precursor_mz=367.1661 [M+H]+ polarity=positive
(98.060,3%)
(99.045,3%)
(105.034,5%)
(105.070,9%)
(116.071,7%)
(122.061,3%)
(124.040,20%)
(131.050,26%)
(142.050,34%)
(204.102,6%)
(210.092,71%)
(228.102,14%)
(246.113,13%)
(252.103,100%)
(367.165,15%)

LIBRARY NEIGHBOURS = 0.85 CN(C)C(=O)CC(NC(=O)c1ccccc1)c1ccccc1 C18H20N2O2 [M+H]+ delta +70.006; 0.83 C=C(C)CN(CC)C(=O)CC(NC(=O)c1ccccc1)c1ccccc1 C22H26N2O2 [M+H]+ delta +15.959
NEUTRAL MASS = 366.1580
FORMULA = C21H22N2O4
PRECURSOR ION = C21H23N2O4+
FRAGMENTS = 252.103 C16H14NO2+; 246.113 C14H16NO3+; 228.102 C14H14NO2+; 210.092 C14H12NO+; 142.050 C6H8NO3+; 131.050 C9H7O+; 124.040 C6H6NO2+; 105.070 C8H9+
RDBE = 12
SMILES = O=C(CC(NC(=O)c1ccccc1)c1ccccc1)NCC1(C(=O)O)CC1
INSTRUMENT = Bruker timsTOF Pro 2
COLLISION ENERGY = 20 eV
CCS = 194.9
